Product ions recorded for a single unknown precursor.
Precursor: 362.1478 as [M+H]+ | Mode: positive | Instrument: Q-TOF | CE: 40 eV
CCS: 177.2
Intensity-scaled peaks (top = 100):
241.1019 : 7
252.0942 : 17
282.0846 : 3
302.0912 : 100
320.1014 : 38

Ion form [M+H]+; neutral M computed as 362.1478 - 1.0073 = 361.1405.
Taking C19H18F3N3O from the 79 candidates at 10 ppm (+0.9 ppm error, RDBE 11).
Which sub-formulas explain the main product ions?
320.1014 C16H13F3N3O+, loss of propene (C3H6)
302.0912 C16H11F3N3+, loss of C3H8O
Bond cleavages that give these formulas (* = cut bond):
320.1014 *n1c(-c2cccc(C)c2NC(=O)C(F)F)nc2cc(F)ccc21
Output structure n1(C(C)C)c(-c2cccc(C)c2NC(=O)C(F)F)nc2cc(F)ccc21, formula C19H18F3N3O.
